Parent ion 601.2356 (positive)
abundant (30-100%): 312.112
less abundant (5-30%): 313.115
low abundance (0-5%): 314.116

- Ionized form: [2M+Na]+
- Enter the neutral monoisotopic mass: 289.1227
- Provide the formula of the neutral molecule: C15H16FN3O2
- Precursor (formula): C30H32F2N6NaO4+
- Which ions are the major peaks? 312.112 C15H16FN3NaO2+
- How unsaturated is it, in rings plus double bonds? 9
- Instrument: Bruker timsTOF Pro 2
- Which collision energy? 20 eV
- Collision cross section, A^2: 237.1
